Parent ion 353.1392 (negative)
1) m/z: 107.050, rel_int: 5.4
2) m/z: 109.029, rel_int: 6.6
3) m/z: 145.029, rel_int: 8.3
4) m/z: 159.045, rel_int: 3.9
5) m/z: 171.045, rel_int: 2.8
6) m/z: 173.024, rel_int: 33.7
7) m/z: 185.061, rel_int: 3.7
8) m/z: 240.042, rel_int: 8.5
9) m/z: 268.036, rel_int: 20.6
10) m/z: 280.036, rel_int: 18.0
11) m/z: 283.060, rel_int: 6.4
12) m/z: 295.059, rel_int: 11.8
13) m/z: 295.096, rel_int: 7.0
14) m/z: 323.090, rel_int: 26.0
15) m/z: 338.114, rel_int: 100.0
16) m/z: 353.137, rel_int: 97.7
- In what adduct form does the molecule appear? [M-H]-
- Possible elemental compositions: C21H22O5 (-0.7 ppm), C16H22F4O4 (+3.0 ppm), C22H23FOS (+3.1 ppm), C18H23FO6 (-3.9 ppm); 34 CHNOPSFCl formulas within 5 ppm
- What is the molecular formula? C21H22O5
- Putative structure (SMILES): c1(OC)cc2oc(-c3ccc(O)cc3O)cc2c(OC)c1CC=C(C)C
- What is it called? Gancaonin I
- What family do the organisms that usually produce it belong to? Fabaceae
- Instrument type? Orbitrap ID-X
- Collision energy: stepped or merged NCE 20/30/60
